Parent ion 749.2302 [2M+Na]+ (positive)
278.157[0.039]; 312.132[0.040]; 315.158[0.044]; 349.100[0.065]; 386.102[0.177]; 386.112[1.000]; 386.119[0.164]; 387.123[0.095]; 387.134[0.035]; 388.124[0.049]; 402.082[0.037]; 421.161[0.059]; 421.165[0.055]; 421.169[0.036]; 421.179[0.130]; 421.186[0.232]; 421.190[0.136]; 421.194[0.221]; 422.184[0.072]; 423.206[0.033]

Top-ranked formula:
C20H17N3O4
Which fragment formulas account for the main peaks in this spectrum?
386.112 C20H17N3NaO4+
Enter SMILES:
O=C(Nc1cccc2[nH]ccc12)C1CC(=O)N(c2ccc3c(c2)OCO3)C1
Which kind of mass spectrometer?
Bruker timsTOF Pro 2
CE:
40 eV
CCS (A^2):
261.7
